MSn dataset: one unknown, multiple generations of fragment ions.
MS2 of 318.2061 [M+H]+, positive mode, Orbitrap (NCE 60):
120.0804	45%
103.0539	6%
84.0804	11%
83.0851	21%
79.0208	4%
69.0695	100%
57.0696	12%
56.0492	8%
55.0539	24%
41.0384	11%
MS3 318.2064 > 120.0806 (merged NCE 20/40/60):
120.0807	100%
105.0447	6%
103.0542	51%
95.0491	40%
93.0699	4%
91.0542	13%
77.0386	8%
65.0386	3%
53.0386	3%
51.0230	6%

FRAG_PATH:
C19H28NO3+ -(C11H18O3)-> C8H10N+
Which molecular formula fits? C19H27NO3
Structure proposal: c1ccc(CC(NC(=O)C2CCC(C(C)C)CC2)C(=O)O)cc1
Name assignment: nateglinide
